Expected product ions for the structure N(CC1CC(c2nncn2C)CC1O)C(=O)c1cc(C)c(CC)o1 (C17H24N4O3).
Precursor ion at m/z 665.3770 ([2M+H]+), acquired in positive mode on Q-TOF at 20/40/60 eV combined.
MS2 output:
+++ (over 30%): 333.193 [C17H25N4O3+] | ++ (5 to 30%): 315.183 [C17H23N4O2+], 205.109 [C10H13N4O+], 162.103 [C9H12N3+], 137.060 [C8H9O2+] | + (up to 5%): 223.120 [C10H15N4O2+]
Collision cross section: 253.7
